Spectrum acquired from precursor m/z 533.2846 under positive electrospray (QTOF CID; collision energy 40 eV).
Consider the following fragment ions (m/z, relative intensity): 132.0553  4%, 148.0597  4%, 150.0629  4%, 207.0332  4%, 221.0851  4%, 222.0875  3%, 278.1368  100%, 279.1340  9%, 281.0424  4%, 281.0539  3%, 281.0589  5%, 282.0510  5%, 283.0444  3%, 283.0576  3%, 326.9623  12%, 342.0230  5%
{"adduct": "[2M+Na]+", "formula": "C13H21NO4", "fragments": "278.1368 C13H21NNaO4+; 132.0553 C7H9NaO+", "smiles": "O=C(O)C1CCCN1C(=O)CCC1CCCOC1"}
